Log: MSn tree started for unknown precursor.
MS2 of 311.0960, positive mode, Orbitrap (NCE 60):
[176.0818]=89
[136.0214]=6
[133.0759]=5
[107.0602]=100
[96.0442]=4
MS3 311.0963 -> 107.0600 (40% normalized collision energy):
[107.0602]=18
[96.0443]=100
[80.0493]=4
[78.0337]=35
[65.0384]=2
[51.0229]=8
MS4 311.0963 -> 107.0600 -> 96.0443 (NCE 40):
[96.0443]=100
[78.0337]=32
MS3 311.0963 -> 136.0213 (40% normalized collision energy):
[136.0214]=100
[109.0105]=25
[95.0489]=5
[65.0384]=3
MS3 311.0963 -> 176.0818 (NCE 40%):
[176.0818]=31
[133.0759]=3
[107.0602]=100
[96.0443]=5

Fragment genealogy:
C16H15N4OS+ -(C10H8N2OS)-> C6H7N2+
C16H15N4OS+ -(C9H9N3O)-> C7H6NS+
C16H15N4OS+ -(C7H5NS)-> C9H10N3O+
1. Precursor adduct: [M+H]+
2. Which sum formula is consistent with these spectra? C16H14N4OS
3. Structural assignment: O=C(NC1CN(c2ccccn2)C1)c1nc2ccccc2s1
